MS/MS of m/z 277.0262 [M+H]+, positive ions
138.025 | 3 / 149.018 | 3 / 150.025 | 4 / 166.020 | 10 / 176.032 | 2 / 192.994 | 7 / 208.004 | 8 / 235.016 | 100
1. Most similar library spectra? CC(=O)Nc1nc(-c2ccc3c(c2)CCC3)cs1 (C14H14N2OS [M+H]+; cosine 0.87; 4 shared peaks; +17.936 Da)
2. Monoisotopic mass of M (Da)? 276.0180
3. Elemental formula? C10H7F3N2O2S
4. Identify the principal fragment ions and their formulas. 235.016 C8H6F3N2OS+; 150.025 C7H6N2S+
5. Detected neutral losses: C2H2O (ketene) to 235.016
6. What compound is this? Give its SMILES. CC(=O)Nc1nc2ccc(OC(F)(F)F)cc2s1
7. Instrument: Bruker timsTOF Pro 2
8. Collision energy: 40 eV
9. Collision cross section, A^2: 152.2
